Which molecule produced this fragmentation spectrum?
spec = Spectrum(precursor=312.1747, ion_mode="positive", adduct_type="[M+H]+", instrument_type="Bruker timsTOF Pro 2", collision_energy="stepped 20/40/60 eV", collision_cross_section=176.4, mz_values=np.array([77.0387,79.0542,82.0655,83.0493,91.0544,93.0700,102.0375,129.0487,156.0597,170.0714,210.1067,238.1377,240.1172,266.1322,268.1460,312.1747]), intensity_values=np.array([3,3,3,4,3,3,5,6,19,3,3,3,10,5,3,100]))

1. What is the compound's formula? C15H25N3O2S
2. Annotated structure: CCOC1CC(O)C12CCN(c1nc(C(C)C)ns1)CC2
3. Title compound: 3-ethoxy-7-[3-(propan-2-yl)-1,2,4-thiadiazol-5-yl]-7-azaspiro[3.5]nonan-1-ol
